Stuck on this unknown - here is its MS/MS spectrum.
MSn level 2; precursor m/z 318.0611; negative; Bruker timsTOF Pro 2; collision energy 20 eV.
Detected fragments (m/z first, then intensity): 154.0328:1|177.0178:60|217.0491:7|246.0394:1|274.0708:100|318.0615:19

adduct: [M-H]-
formula: C16H14FNO3S
smiles: O=C(O)C1CCCN1C(=O)c1ccc(-c2cccc(F)c2)s1
